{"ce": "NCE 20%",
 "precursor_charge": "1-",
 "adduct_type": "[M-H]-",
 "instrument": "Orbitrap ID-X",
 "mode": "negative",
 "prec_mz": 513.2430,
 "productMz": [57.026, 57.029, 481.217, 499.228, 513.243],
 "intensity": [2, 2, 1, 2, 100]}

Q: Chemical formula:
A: C33H35FO4
Q: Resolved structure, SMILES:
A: COc1ccc(F)c(-c2ccc(COc3cccc(C(CC(=O)O)C4CC4)c3)cc2C2=CCCC2(C)C)c1
